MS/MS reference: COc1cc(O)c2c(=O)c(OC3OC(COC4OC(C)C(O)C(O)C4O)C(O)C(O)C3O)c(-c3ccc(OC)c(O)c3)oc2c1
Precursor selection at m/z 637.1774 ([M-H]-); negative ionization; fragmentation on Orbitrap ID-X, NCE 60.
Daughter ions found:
269.0453 (2), 271.0248 (16), 285.0408 (3), 299.0197 (100), 314.0434 (99)
